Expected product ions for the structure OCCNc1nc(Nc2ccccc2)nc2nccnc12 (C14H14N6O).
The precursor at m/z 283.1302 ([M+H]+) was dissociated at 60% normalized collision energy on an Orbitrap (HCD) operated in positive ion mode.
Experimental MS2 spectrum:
intense (over 30%): [195.0664 / 222.0773]
moderate (5 to 30%): [44.0495 / 95.0490 / 121.0508 / 168.0556 / 239.1037 / 251.1037]
